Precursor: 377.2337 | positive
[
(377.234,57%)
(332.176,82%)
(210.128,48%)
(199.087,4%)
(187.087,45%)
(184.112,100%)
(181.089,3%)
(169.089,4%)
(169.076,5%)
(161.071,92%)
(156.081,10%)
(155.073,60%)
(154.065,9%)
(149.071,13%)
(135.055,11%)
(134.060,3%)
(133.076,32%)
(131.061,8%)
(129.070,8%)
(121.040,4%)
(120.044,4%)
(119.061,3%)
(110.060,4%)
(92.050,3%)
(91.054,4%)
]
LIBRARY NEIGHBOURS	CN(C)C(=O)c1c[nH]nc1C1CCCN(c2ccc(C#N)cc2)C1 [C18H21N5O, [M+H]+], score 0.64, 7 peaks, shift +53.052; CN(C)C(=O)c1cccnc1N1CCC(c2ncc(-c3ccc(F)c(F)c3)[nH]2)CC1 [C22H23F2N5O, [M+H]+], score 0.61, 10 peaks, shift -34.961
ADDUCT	[M+H]+
CANDIDATE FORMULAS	C23H28N4O (+0.3 ppm), C17H33ClF4N2 (-1.1 ppm), C23H36S2 (+1.5 ppm), C18H28F4N4 (+3.8 ppm); 21 CHNOPSFCl formulas within 5 ppm
FORMULA	C23H28N4O
PRECURSOR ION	C23H29N4O+
FRAGMENTS	332.176 C21H22N3O+; 210.128 C15H16N+; 187.087 C11H11N2O+; 184.112 C13H14N+; 161.071 C9H9N2O+; 155.073 C11H9N+; 149.071 C8H9N2O+; 133.076 C8H9N2+
GROUPS	amide; benzene ring; pyridine; indole; piperidine
SMILES	CCc1cccc2c(C3CCN(c4ncccc4C(=O)N(C)C)CC3)c[nH]c12
INSTRUMENT	Orbitrap ID-X
COLLISION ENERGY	NCE 20/30/60 merged
